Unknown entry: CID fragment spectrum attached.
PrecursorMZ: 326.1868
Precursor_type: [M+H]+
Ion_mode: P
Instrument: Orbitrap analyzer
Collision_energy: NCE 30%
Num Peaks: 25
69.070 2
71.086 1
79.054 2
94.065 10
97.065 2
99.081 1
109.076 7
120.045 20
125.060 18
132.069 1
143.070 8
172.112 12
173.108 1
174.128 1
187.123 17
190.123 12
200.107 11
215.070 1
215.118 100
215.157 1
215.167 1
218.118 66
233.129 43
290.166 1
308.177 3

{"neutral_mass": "325.1790", "precursor_ion": "C19H24N3O2+", "fragments": "233.129 C13H17N2O2+, 218.118 C13H16NO2+, 215.118 C13H15N2O+", "formula": "C19H23N3O2", "rdbe": "10", "class": "Anilides", "groups": "amide, aniline nitrogen, benzene ring", "smiles": "Nc1ccccc1NC(=O)CCCCCC(=O)Nc1ccccc1"}
